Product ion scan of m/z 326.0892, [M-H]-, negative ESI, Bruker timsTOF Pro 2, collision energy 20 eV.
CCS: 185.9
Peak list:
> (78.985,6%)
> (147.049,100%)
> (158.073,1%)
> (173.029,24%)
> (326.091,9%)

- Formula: C15H21NO3S2
- Note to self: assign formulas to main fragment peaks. 173.029 C7H9O3S-, 147.049 C6H11O2S-, 78.985 CH3O2S-
- what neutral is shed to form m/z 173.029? C8H11NS
- Elucidated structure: CSCc1cccc(NC(=O)CS(=O)(=O)C2CCCC2)c1
